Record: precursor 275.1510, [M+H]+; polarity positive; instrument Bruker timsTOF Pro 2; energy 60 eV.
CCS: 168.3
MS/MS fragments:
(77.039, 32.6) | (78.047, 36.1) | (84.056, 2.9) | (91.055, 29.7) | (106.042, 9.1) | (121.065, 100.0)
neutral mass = 274.1430
precursor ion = C14H19N4O2+
fragments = 121.065 C8H9O+, 106.042 C5H4N3+, 91.055 C7H7+, 78.047 C6H6+, 77.039 C6H5+
formula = C14H18N4O2
smiles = CCn1nnc(C)c1C(=O)NCc1ccc(OC)cc1
name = 1-ethyl-N-[(4-methoxyphenyl)methyl]-4-methyl-1H-1,2,3-triazole-5-carboxamide
